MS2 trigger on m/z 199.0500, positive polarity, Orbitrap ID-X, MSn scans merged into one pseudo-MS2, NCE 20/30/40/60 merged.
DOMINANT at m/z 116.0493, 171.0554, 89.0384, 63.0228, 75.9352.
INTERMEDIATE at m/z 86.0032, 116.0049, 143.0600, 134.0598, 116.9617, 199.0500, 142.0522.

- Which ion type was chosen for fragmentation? [M+H-H2O]+
- Candidate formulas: C9H10F2N2S (+0.1 ppm), C11H8N2O3 (-0.9 ppm), C8H12ClF3O (+1.9 ppm), C7H12F3O2P (+2.7 ppm), C6H9ClN6O (+3.0 ppm)
- Give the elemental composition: C11H8N2O3
- Compound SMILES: O=C(O)c1ccc(-c2ccccn2)[nH]c1=O
